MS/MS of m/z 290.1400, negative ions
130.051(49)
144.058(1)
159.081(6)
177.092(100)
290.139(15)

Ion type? [M-H]-
Formula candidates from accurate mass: C16H21NO4 (+0.7 ppm), C13H22FNO5 (-3.2 ppm), C14H26FNS2 (-6.2 ppm); 17 CHNOPSFCl formulas within 10 ppm
Which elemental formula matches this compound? C16H21NO4
Determine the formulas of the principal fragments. 159.081 C11H11O-, 130.051 C5H8NO3-
What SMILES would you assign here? CC(C)(CC(=O)N1CCOCC1C(=O)O)c1ccccc1
Name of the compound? 4-(3-methyl-3-phenylbutanoyl)morpholine-3-carboxylic acid
Which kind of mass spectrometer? Bruker timsTOF Pro 2
Energy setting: 20/40/60 eV combined
CCS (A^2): 173.3
